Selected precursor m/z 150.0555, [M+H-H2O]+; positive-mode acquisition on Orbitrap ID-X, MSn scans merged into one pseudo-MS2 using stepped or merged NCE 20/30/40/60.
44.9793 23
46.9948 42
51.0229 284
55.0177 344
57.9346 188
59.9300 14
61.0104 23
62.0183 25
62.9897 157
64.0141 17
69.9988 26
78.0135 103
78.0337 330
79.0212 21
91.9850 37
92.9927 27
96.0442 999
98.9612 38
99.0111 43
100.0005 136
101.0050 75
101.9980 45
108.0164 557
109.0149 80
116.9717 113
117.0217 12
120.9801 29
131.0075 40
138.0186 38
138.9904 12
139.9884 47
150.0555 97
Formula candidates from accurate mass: C8H9NO3 (+3.3 ppm), C5H10FNO4 (-3.6 ppm), C6H11F2NS (+4.6 ppm)
Which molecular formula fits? C8H9NO3
Suggested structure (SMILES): OC(=O)CCn1ccccc1=O
